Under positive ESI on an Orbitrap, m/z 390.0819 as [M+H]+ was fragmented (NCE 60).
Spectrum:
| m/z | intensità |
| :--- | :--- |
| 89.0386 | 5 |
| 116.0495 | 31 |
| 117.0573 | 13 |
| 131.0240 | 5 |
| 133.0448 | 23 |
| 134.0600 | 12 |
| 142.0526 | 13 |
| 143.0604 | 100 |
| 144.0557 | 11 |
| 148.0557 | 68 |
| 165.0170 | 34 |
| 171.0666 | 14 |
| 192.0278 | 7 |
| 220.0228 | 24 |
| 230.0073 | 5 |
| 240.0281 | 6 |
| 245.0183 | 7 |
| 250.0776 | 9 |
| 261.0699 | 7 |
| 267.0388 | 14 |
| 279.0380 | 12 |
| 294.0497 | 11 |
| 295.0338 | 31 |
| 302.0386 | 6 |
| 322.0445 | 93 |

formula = C20H12FN5OS
smiles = O=c1[nH]c(-c2ccnc(-n3cccn3)c2)nc2cc(-c3ccc(F)cc3)sc12
name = 6-(4-fluorophenyl)-2-[2-(1H-pyrazol-1-yl)pyridin-4-yl]-3H,4H-thieno[3,2-d]pyrimidin-4-one
